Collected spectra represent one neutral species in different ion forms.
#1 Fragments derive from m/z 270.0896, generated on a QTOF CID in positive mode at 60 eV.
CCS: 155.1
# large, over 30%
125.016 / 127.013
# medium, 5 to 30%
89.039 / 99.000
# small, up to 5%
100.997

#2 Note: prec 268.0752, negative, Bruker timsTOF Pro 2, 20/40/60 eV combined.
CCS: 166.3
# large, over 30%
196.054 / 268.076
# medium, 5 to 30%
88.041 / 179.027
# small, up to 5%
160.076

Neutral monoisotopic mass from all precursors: 269.0823 from 270.0896 as [M+H]+; 269.0825 from 268.0752 as [M-H]-.
FORMULA: C13H16ClNO3
FRAGMENTS: from the [M+H]+ precursor, 125.016 C7H6Cl+, 89.039 C7H5+
SMILES: CC(Cc1cccc(Cl)c1)C(=O)NCCC(=O)O
NAME: 3-{2-[(3-chlorophenyl)methyl]propanamido}propanoic acid
